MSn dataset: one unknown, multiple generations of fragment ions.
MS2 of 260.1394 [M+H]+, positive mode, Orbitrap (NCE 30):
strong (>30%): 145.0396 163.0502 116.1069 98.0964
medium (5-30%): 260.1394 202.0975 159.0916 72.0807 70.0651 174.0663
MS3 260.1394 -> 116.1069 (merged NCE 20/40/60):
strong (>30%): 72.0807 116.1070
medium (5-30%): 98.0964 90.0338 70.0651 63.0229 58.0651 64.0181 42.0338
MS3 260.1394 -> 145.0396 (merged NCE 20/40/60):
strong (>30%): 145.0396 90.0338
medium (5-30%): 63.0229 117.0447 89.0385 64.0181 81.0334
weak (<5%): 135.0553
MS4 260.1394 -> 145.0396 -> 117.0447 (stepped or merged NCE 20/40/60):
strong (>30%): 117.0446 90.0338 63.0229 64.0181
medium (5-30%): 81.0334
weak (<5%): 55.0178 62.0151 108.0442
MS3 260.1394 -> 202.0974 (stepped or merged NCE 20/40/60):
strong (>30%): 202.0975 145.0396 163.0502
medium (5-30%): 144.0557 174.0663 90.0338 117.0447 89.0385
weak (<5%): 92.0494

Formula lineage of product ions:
C14H18N3O2+ -(C8H4N2O)-> C6H14NO+
C14H18N3O2+ -(C6H13NO)-> C8H5N2O+ -(CO)-> C7H5N2+
C14H18N3O2+ -(C3H6O)-> C11H12N3O+
Proposed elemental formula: C14H17N3O2
Connectivity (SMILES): CC1CN(C(=O)c2n[nH]c3ccccc23)CCCO1
